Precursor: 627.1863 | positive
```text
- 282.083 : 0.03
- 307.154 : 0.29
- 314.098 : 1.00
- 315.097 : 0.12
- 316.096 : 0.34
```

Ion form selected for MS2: [2M+H]+. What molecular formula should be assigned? C15H17ClFNO3. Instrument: Bruker timsTOF Pro 2. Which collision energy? 20 eV. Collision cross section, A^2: 236.9.
